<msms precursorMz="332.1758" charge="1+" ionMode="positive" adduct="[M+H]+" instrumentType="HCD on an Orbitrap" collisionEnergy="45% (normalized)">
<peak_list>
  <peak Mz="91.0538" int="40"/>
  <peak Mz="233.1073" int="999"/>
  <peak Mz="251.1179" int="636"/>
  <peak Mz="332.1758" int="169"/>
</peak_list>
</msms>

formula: C21H21N3O
smiles: c1cccc(Nc2cc(C(=O)N3CCCC3)nc3ccc(C)cc23)c1
